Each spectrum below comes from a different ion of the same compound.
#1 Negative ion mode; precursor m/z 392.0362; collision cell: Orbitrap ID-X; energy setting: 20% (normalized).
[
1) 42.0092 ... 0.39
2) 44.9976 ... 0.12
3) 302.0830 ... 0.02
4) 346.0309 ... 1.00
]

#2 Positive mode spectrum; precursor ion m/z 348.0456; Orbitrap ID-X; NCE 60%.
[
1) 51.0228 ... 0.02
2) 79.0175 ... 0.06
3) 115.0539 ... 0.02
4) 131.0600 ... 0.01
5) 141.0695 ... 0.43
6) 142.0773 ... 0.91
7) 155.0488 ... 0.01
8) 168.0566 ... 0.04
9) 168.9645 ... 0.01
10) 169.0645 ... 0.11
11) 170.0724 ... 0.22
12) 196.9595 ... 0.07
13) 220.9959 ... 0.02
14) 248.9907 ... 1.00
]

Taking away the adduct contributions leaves 347.0380 from 392.0362 as [M+HCOO]-, 347.0383 from 348.0456 as [M+H]+.
So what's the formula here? C14H14BrN5O. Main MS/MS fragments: from the [M+HCOO]- precursor, 346.0309 C14H13BrN5O-. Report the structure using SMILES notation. Cc1cc(-c2ccc(CNc3nnnn3C)o2)ccc1Br.
